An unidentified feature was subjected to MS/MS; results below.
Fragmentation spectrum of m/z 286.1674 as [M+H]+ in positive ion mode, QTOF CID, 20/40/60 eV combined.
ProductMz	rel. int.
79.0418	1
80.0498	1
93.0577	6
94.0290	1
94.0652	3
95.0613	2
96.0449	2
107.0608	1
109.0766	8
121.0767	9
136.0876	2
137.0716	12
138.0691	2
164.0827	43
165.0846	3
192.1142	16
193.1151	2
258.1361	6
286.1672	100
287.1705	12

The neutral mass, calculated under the [M+H]+ assumption, is 286.1674 - 1.0073 = 285.1601 Da.
The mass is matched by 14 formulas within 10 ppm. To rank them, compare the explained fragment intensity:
C15H19N5O +4.1 ppm, 83%
C12H20FN5O2 +0.1 ppm, 81%
C13H24N3O2P -1.7 ppm, 81%
Result: C15H19N5O (+4.1 ppm, RDBE 9). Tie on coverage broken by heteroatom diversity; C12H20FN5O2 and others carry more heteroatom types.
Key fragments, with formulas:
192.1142 C10H14N3O+, loss of C5H6N2
164.0827 C8H10N3O+, loss of C7H10N2
137.0716 C7H9N2O+, loss of C8H11N3
121.0767 C7H9N2+, loss of C8H11N3O
109.0766 C6H9N2+, loss of C9H11N3O
This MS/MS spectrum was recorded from CCOc1cc(N2CCN(c3ccncc3)CC2)ncn1, which has the formula C15H19N5O.
